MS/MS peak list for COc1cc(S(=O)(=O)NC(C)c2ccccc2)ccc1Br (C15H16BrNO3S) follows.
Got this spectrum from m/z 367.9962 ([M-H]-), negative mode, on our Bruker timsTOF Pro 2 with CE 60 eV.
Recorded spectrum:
78.919:100 Br-|169.937:25 C6H3BrO-|185.932:12
